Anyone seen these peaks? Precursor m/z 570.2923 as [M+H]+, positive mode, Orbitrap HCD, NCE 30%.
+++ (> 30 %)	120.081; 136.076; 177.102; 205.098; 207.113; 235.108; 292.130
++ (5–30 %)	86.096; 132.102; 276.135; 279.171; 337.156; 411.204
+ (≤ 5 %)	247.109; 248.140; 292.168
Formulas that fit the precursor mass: C29H39N5O7 (+0.1 ppm), C26H48FNO7S2 (-1.1 ppm), C38H36FN3O (+1.4 ppm), C28H43NO11 (+2.5 ppm), C27H44FN5O3S2 (-3.4 ppm); 159 CHNOPSFCl formulas within 5 ppm. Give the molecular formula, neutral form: C29H39N5O7. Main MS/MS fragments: 292.130 C14H18N3O4+, 235.108 C12H15N2O3+, 207.113 C11H15N2O2+, 177.102 C10H13N2O+, 120.081 C8H10N+. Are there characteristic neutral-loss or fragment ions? 136.076 = tyrosine immonium, 120.081 = phenylalanine immonium, 86.096 = leucine/isoleucine immonium. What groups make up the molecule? carboxylic acid, amide, phenol, primary amine, benzene ring. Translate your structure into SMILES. c1(CC(N)C(=O)NC(C)C(=O)NCC(=O)NC(Cc2ccccc2)C(=O)NC(CC(C)C)C(=O)O)ccc(O)cc1. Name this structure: DADLE.
